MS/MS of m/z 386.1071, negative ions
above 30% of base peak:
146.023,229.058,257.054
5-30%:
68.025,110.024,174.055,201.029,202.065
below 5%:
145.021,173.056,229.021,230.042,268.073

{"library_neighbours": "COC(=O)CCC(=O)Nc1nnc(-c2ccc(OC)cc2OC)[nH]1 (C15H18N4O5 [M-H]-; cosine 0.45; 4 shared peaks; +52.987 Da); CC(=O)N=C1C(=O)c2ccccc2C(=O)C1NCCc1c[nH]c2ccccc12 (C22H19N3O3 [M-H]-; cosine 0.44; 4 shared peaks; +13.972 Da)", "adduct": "[M+HCOO]-", "formula": "C14H14F3N5O2", "fragments": "257.054 C11H8F3N2O2-, 174.055 C10H8NO2-, 146.023 C6H3F3N-, 110.024 C5H4NO2-, 68.025 C2H2N3-", "groups": "amide; alcohol; pyridine; pyrrolidine; trifluoromethyl", "smiles": "c1cn(CC2(O)CCN(C(=O)c3ccc(C(F)(F)F)cn3)C2)nn1", "instrument": "Bruker timsTOF Pro 2", "collision_energy": "40 eV", "ccs": "191.2"}
